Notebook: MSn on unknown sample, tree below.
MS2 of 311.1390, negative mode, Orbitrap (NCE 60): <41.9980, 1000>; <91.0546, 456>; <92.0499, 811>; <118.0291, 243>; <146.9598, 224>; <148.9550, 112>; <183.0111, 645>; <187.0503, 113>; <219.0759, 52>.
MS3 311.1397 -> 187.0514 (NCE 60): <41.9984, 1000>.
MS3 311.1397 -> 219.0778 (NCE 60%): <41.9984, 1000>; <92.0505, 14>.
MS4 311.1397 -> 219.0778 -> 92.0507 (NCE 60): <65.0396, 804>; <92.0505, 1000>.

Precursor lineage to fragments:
C18H19N2O3- -(C8H12O)-> C10H7N2O2-
C18H19N2O3- -(C7H8)-> C11H11N2O3- -(C5H5NO3)-> C6H6N-
adduct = [M-H]-
formula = C18H20N2O3
smiles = COCCNC(=O)c1cccc(NC(=O)Cc2ccccc2)c1
